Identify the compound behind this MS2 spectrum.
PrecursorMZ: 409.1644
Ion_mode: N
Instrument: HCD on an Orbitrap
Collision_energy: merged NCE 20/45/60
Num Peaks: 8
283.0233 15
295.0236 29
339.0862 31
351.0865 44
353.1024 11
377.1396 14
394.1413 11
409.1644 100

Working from [M-H]-: M = 409.1644 + 1.0073 = 410.1717 Da.
My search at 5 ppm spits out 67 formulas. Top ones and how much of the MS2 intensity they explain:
C22H28F2O3S -2.5 ppm, 100%
C12H27ClN10O2S -2.7 ppm, 100%
C24H26O6 -3.1 ppm, 100%
Coverage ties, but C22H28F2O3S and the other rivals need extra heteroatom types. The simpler C24H26O6 is right (-3.1 ppm; RDBE 12).
Consistent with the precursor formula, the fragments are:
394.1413 C23H22O6-, loss of a methyl radical (CH3)
377.1396 C23H21O5-, loss of methanol (CH4O)
353.1024 C20H17O6-, loss of butene (C4H8)
351.0865 C20H15O6-, loss of C4H10
339.0862 C19H15O6-, loss of C5H10
283.0233 C15H7O6-, loss of C9H18
Explained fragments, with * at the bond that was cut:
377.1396 *c1c(O)cc2oc3cc4c(c(O)c3c(=O)c2c1CC=C(C)C)CCC(C)(C)O4
353.1024 *Cc1c(OC)c(O)cc2oc3cc4c(c(O)c3c(=O)c12)CCC(C)(C)O4
351.0865 *Cc1c(O*)cc2oc3cc(O)c(OC)c(CC=C(C)C)c3c(=O)c2c1O
339.0862 *c1c(OC)c(O)cc2oc3cc4c(c(O)c3c(=O)c12)CCC(C)(C)O4
Final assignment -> 3-isomangostin, C24H26O6, COc1c(O)cc2oc3cc4c(c(O)c3c(=O)c2c1CC=C(C)C)CCC(C)(C)O4
